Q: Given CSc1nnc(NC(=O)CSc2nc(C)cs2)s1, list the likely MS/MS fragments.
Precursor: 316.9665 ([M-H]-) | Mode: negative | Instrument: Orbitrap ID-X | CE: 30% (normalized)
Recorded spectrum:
57.9750 23
112.9849 4
129.9783 8
138.0122 40
145.9842 7
162.9453 4
184.9837 5
211.9946 100
242.9826 17
316.9647 5
